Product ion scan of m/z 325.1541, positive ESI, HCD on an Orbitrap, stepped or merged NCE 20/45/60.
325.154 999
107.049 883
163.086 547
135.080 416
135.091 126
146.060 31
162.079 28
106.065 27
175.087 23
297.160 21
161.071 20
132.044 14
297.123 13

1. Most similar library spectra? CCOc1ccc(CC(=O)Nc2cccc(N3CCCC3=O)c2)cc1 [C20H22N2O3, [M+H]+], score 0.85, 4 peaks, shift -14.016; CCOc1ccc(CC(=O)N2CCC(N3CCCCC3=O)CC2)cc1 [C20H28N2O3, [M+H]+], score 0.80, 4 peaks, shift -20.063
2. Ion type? [M+H]+
3. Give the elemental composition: C19H20N2O3
4. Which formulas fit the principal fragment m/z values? 163.086 C9H11N2O+, 146.060 C9H8NO+, 135.091 C8H11N2+, 135.080 C9H11O+, 107.049 C7H7O+
5. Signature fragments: 107.049 = hydroxybenzyl
6. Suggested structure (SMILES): CCOc1ccc(CC(=O)Nc2ccc3c(c2)CC(=O)N3C)cc1
